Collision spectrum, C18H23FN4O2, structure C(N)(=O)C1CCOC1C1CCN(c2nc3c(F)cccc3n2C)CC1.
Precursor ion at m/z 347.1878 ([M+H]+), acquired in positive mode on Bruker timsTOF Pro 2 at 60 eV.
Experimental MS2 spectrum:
91.0543/39 C7H7+;117.0449/38 C7H5N2+;136.0437/32 C7H5FN2+;137.0513/164 C7H6FN2+;149.0514/86 C8H6FN2+;150.0596/231 C8H7FN2+;151.0542/39;163.0670/39 C9H8FN2+;164.0625/93 C8H7FN3+;164.0743/32;165.0697/48;166.0781/78 C8H9FN3+;176.0623/25 C9H7FN3+;177.0825/34 C10H10FN2+;178.0781/999 C9H9FN3+;190.0783/31 C10H9FN3+;192.0943/25 C10H11FN3+;204.0931/37 C11H11FN3+;228.0941/25 C13H11FN3+;262.1359/74 C14H17FN3O+
Collision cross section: 176.4
